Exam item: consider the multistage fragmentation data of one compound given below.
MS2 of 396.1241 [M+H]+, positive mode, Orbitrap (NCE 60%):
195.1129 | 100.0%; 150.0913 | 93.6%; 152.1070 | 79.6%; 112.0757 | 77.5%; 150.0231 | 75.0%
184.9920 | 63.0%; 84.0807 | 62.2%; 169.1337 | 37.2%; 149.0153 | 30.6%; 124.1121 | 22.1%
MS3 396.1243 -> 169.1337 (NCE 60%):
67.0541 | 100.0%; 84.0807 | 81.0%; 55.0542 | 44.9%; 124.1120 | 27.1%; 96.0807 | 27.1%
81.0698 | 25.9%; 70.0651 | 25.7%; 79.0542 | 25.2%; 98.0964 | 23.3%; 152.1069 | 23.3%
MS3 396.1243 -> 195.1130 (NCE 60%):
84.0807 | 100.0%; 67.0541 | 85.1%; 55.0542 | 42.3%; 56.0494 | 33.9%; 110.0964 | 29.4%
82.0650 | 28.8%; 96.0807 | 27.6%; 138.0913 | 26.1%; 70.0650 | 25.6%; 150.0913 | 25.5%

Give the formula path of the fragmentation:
C19H24Cl2N3O2+ -(C10H7Cl2NO)-> C9H17N2O+
C19H24Cl2N3O2+ -(C9H9Cl2N)-> C10H15N2O2+
Question: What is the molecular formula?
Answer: C19H23Cl2N3O2
Question: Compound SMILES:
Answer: O=C1CC(C2CCCCN2C(=O)NC2CCc3c2ccc(Cl)c3Cl)CN1
